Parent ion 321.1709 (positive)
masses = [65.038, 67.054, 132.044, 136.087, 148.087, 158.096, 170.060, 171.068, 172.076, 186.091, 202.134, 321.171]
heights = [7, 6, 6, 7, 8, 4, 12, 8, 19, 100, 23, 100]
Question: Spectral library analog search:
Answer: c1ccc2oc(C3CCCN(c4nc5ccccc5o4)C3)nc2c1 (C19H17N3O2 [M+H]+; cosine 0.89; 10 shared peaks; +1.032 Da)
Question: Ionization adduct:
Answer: [M+H]+
Question: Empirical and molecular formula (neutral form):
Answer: C19H20N4O
Question: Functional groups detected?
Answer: benzene ring; piperidine; pyrimidine
Question: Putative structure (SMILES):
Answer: c1ccc2oc(C3CCCN(c4ccnc(C5CC5)n4)C3)nc2c1
Question: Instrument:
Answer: Orbitrap ID-X, MSn scans merged into one pseudo-MS2
Question: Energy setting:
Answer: merged NCE 20/40/60
